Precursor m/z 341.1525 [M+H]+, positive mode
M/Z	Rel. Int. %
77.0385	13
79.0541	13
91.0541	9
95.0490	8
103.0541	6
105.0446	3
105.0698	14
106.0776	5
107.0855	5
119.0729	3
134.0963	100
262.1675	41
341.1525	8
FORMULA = C16H24N2O4S
FRAGMENTS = 262.1675 C15H22N2O2+; 134.0963 C9H12N+; 105.0698 C8H9+
SMILES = O=C(CN(c1ccc(C)c(C)c1)S(C)(=O)=O)NCC1CCCO1
INSTRUMENT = Orbitrap ID-X, MSn scans merged into one pseudo-MS2
COLLISION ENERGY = stepped or merged NCE 15/20/30/40/60
